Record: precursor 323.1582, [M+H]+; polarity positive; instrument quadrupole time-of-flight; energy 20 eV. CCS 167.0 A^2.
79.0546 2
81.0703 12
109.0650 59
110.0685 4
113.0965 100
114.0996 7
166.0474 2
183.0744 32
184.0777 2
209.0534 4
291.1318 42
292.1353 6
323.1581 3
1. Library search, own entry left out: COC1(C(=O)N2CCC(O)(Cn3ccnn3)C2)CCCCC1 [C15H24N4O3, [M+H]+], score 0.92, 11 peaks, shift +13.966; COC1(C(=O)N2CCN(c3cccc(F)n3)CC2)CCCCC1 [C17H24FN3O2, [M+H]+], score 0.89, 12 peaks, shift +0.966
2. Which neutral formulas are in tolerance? C7H21F3N8OS (-0.6 ppm), C14H21F3N2O3 (+1.5 ppm), C11H23ClN6O3 (-3.4 ppm), C17H20F2N2O2 (+5.1 ppm), C16H22N2O5 (-6.0 ppm); 40 CHNOPSFCl formulas within 10 ppm
3. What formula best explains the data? C14H21F3N2O3
4. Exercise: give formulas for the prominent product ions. 291.1318 C13H18F3N2O2+; 183.0744 C6H10F3N2O+; 113.0965 C7H13O+; 109.0650 C7H9O+; 81.0703 C6H9+
5. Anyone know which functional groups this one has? amide, methoxy, pyrrolidine, trifluoromethyl
6. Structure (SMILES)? COC1(C(=O)N2CC(C(N)=O)C(C(F)(F)F)C2)CCCCC1
7. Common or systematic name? (3S,4S)-1-(1-methoxycyclohexanecarbonyl)-4-(trifluoromethyl)pyrrolidine-3-carboxamide
